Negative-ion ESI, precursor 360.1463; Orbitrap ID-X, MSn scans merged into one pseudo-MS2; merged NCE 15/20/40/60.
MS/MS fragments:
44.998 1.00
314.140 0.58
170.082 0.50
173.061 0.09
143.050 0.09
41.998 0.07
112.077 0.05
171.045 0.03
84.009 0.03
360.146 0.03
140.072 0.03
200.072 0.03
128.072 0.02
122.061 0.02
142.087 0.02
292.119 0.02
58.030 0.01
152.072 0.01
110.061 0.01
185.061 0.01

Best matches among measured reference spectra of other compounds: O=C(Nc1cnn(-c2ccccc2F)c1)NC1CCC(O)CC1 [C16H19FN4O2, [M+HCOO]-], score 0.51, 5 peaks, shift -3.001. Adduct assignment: [M+HCOO]-. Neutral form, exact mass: 315.1471. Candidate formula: C18H21NO4. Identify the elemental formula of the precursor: C19H22NO6-. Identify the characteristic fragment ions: 41.998 = cyanate. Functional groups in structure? amide, alcohol, benzene ring, furan. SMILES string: O=C(NCC(O)c1ccc(-c2ccco2)cc1)C1CCOCC1.
